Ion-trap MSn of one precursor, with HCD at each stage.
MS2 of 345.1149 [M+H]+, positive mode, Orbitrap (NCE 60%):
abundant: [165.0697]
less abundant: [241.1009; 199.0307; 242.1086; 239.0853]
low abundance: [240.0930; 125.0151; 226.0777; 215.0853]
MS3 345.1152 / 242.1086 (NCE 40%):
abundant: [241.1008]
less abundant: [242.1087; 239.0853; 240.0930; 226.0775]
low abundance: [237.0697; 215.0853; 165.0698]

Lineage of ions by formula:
C22H18ClN2+, minus C3H4ClN2 gives C19H14+
Q: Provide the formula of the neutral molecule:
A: C22H17ClN2
Q: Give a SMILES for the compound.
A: Clc1ccccc1C(c1ccccc1)(c1ccccc1)n1ccnc1
Q: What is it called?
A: clotrimazole
